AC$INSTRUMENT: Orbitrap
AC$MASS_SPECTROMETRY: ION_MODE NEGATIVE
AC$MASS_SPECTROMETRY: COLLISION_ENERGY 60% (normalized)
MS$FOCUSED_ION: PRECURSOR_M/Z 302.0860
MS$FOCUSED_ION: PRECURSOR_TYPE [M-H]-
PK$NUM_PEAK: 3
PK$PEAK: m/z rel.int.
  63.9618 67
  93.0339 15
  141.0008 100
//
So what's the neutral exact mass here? 303.0929. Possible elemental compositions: C8H19ClFN5O2S (+0.2 ppm), C7H19FN5O3PS (+0.8 ppm), C16H17NO3S (+1.2 ppm), C13H18FNO4S (-2.6 ppm); 21 CHNOPSFCl formulas within 5 ppm. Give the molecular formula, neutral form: C16H17NO3S. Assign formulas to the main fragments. 63.9618 O2S-. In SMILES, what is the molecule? c1ccc(S(=O)(=O)CCC(=O)Nc2ccccc2C)cc1.
